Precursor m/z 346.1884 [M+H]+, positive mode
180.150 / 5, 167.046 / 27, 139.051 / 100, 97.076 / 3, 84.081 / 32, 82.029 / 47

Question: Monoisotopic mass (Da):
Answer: 345.1801
Question: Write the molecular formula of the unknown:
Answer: C17H23N5O3
Question: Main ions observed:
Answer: 180.150 C10H18N3+; 167.046 C7H7N2O3+; 139.051 C6H7N2O2+; 84.081 C5H10N+; 82.029 C4H4NO+
Question: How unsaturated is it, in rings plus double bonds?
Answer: 9
Question: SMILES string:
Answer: C1CCC(n2nc(C)cc2C)CN1C(=O)Cn1ccc(=O)n(C)c1=O
Question: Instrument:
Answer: Bruker timsTOF Pro 2
Question: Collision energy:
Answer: 40 eV
Question: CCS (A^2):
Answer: 174.6
